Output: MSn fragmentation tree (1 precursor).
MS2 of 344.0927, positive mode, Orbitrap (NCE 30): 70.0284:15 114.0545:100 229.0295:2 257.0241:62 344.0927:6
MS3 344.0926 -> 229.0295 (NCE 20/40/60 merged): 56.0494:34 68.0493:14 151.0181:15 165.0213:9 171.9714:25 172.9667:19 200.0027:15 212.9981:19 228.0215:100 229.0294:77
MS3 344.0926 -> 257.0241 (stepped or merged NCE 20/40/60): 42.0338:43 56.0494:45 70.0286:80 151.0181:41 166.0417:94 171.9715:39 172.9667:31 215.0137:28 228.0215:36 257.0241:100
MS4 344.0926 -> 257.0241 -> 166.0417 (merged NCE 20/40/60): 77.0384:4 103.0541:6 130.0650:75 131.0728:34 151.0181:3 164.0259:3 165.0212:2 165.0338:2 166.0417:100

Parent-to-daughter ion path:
C15H20Cl2N3O2+ -(C5H9NO2)-> C10H11Cl2N2+
C15H20Cl2N3O2+ -(C4H9NO)-> C11H11Cl2N2O+ -(C2H2ClNO)-> C9H9ClN+
Question: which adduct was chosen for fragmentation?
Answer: [M+H]+
Question: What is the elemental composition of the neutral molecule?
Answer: C15H19Cl2N3O2
Question: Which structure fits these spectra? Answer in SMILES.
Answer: O=C(N1CCOCC1)N1CCN(c2ccc(Cl)c(Cl)c2)CC1
